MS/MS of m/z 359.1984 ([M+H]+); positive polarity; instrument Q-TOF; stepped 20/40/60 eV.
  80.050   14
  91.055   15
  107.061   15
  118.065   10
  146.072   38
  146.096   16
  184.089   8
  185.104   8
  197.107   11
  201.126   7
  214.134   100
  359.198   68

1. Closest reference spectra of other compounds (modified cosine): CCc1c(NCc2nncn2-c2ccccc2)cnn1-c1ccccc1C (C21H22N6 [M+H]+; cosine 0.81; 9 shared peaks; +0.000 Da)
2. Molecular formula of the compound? C21H22N6
3. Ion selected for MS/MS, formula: C21H23N6+
4. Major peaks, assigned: 214.134 C13H16N3+; 201.126 C12H15N3+; 197.107 C13H13N2+; 184.089 C11H10N3+; 146.072 C8H8N3+; 107.061 C6H7N2+; 91.055 C7H7+; 80.050 C5H6N+
5. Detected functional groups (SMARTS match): benzene ring; pyrazole
6. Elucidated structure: CCc1c(NCc2ncnn2-c2ccccc2)cnn1-c1ccccc1C
